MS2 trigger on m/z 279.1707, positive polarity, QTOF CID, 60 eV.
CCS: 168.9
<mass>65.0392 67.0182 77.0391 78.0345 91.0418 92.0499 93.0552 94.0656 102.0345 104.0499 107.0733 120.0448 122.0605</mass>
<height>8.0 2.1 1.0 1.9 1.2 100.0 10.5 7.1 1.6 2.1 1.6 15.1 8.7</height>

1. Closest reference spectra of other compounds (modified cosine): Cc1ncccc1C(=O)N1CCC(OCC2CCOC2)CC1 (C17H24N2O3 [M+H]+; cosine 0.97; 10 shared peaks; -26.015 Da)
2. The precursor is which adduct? [M+H]+
3. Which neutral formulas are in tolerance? C15H22N2O3 (+1.4 ppm), C13H24F2N2S (+2.1 ppm), C10H23ClN6O (+4.4 ppm), C15H25ClF2 (+7.7 ppm), C15H22F4 (-8.4 ppm); 12 CHNOPSFCl formulas within 10 ppm
4. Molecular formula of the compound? C15H22N2O3
5. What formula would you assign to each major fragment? 122.0605 C7H8NO+; 120.0448 C7H6NO+; 92.0499 C6H6N+
6. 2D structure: Cc1ncccc1C(=O)N1CCOC(COC(C)C)C1
